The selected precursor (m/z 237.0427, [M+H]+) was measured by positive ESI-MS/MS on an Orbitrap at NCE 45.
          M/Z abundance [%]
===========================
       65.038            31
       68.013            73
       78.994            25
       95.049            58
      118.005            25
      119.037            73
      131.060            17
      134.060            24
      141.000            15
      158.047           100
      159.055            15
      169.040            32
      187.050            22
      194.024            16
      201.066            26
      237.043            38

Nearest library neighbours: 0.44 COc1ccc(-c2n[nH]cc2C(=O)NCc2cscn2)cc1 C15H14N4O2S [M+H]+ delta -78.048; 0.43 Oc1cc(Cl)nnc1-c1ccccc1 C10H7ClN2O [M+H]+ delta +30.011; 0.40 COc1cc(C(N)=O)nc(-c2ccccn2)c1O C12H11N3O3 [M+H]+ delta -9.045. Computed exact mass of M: 236.0353. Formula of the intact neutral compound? C11H9ClN2O2. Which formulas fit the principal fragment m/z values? 201.066 C11H9N2O2+; 169.040 C10H5N2O+; 158.047 C9H6N2O+. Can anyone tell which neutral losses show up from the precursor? ClH (hydrogen chloride) to 201.066. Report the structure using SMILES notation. COc1cc(Cl)nn(-c2ccccc2)c1=O.
